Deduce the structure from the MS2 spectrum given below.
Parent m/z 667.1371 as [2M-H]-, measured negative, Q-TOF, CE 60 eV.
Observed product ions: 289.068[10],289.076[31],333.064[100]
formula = C16H15ClN2O4
smiles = O=C(O)C1CCCN(C(=O)c2cc(-c3cccc(Cl)c3)no2)C1
name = 1-[3-(3-chlorophenyl)-1,2-oxazole-5-carbonyl]piperidine-3-carboxylic acid
